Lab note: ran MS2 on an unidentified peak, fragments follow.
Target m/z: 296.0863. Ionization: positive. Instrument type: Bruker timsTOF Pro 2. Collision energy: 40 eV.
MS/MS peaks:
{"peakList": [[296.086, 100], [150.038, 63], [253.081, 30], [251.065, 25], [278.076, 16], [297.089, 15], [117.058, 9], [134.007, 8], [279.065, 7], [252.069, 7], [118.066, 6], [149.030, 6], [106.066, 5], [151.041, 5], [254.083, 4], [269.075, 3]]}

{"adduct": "[M+H]+", "formula": "C16H13N3OS", "smiles": "Cc1cncc(-c2csc(-c3cccc(C(N)=O)c3)n2)c1", "name": "3-[4-(5-methylpyridin-3-yl)-1,3-thiazol-2-yl]benzamide"}
